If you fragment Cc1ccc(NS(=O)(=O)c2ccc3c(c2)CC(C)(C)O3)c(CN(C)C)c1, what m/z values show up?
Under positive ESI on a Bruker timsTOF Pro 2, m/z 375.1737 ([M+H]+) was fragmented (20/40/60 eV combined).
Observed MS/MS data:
120.082:4.3
121.089:4.5
147.081:2.6
149.108:11.0
164.132:3.2
167.074:2.4
181.089:4.0
182.097:3.9
194.097:2.1
196.077:2.9
210.092:100.0
224.108:2.2
250.123:11.7
251.130:7.1
266.155:40.9
330.117:3.1
375.175:69.8
CCS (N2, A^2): 191.3
